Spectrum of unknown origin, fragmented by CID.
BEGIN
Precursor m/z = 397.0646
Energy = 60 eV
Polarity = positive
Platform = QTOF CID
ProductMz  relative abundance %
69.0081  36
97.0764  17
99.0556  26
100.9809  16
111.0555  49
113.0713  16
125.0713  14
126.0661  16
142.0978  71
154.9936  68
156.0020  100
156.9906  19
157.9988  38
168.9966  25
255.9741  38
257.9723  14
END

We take [M+H]+, so the intact neutral weighs 397.0646 - 1.0073 = 396.0573 Da.
Formula: C15H14ClFN6O2S, +0.4 ppm, RDBE 11 (one of 234 candidates at 10 ppm).
The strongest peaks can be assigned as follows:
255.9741 C9H4ClFN3OS+, loss of C6H11N3O
142.0978 C6H12N3O+, loss of C9H3ClFN3OS
113.0713 C5H9N2O+, loss of C10H6ClFN4OS
111.0555 C5H7N2O+, loss of C10H8ClFN4OS
99.0556 C4H7N2O+, loss of C11H8ClFN4OS
97.0764 C5H9N2+, loss of C10H6ClFN4O2S
69.0081 C2HN2O+, loss of C13H14ClFN4OS
Candidate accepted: O=C(Nc1nnc(-c2ccc(Cl)cc2F)s1)N1CCN2C(=O)NCC2C1, C15H14ClFN6O2S.
